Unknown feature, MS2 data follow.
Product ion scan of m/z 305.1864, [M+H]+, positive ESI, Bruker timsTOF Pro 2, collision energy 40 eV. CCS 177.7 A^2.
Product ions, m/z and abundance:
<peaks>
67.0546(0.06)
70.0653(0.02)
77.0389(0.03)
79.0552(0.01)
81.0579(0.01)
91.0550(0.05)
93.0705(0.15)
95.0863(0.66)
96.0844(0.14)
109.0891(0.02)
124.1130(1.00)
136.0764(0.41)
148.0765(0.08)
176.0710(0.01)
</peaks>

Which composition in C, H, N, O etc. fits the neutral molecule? C17H24N2O3. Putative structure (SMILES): O=C(CNCC1(O)CCCCC1)N1CCOc2ccccc21.
